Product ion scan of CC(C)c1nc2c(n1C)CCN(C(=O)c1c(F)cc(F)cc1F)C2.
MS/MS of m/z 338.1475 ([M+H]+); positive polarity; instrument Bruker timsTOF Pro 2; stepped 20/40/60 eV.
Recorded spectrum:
intense, 30-100% | 159.006 [C7H2F3O+], 338.148 [C17H19F3N3O+]
moderate, 5-30% | 135.092, 136.100 [C8H12N2+], 151.124
faint, 0-5% | 121.077, 131.011 [C6H2F3+], 163.124, 322.118 [C16H15F3N3O+]
Ion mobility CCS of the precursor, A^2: 179.7
